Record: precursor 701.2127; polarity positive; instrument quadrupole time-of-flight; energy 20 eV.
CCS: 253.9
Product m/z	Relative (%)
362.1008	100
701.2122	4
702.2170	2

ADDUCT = [2M+Na]+
NEUTRAL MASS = 339.1107
FORMULA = C19H17NO5
